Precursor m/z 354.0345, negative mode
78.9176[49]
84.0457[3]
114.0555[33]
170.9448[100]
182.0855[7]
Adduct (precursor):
[M-H]-
Formula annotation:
C15H18BrNO4
Give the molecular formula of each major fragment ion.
170.9448 C6H4BrO-, 114.0555 C5H8NO2-, 84.0457 C4H6NO-, 78.9176 Br-
Diagnostic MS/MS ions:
78.9176 = bromide
Any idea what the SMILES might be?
O=C(O)C1CCN(C(=O)CCCOc2ccccc2Br)C1
Which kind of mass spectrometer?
Bruker timsTOF Pro 2
Collision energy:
40 eV
CCS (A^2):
247.4
